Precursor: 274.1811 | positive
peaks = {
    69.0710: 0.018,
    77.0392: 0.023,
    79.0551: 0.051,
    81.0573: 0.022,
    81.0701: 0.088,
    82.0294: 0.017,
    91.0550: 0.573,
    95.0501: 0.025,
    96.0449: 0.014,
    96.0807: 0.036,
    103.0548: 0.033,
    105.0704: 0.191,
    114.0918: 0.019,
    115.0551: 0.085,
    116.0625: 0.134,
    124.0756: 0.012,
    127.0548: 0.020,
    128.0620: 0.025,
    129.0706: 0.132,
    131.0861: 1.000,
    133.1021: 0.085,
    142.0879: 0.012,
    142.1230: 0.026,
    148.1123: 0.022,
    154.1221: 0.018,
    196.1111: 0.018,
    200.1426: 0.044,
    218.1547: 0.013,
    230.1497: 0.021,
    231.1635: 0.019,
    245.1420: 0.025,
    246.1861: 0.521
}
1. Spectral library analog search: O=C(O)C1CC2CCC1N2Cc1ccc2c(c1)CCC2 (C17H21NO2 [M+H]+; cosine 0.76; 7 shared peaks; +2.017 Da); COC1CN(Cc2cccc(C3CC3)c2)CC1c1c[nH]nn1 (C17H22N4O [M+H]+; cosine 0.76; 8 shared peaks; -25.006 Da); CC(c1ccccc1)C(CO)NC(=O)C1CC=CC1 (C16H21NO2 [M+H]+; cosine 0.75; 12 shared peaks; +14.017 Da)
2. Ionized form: [M+H]+
3. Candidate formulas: C14H24FNO3 (-0.7 ppm), C17H23NO2 (+3.5 ppm), C12H24ClN5 (+6.6 ppm); 9 CHNOPSFCl formulas within 10 ppm
4. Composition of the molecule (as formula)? C17H23NO2
5. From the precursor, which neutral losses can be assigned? CO (carbon monoxide) to 246.1861
6. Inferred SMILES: C1(C(=O)N2CC(C)C(CO)C2)(c2ccccc2C)CC1
7. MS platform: Bruker timsTOF Pro 2
8. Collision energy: 40 eV
